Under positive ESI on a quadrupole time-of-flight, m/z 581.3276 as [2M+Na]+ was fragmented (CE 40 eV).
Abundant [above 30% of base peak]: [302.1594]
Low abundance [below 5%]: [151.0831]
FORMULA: C13H21N5O2
FRAGMENTS: 302.1594 C13H21N5NaO2+
